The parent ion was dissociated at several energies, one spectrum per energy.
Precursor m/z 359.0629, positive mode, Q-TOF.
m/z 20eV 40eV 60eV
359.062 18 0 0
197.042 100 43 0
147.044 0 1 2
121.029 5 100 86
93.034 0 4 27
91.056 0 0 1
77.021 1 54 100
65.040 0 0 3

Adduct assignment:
[M+H]+
Exercise: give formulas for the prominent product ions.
77.021 C3H3F2+
What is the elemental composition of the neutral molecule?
C13H12F2N4O4S
Molecular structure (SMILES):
CS(=O)(=O)c1nnc(NC(=O)c2ccc(OC3CC3(F)F)cc2)[nH]1
